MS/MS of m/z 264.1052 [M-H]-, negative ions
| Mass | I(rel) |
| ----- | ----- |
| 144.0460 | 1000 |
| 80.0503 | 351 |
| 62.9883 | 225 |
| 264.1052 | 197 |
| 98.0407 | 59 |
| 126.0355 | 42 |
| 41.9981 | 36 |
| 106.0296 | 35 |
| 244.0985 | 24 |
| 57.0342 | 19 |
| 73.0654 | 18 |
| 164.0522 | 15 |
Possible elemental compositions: C11H17F2NO4 (-0.3 ppm), C9H20ClN5S (-1.2 ppm), C7H16FN7OS (+1.4 ppm), C11H21Cl2N3 (+4.6 ppm), C12H18F3NS (+4.8 ppm); 7 CHNOPSFCl formulas within 5 ppm
What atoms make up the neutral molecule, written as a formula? C11H17F2NO4
What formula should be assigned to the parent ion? C11H16F2NO4-
Number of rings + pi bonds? 3
Proposed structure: CC(C)(C)OC(=O)N1CCC(F)(F)C(C(=O)O)C1
MS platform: Orbitrap ID-X
Which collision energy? stepped or merged NCE 20/30/60
